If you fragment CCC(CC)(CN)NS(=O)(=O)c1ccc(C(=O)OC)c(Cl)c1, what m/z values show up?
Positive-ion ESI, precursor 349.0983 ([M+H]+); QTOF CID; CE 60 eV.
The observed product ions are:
[
    mass_to_charge=70.0673 | y=3
    mass_to_charge=71.0742 | y=6
    mass_to_charge=72.0817 | y=4
    mass_to_charge=83.0861 | y=20
    mass_to_charge=100.1129 | y=100
    mass_to_charge=136.9794 | y=18
    mass_to_charge=152.9743 | y=3
    mass_to_charge=153.9818 | y=7
]
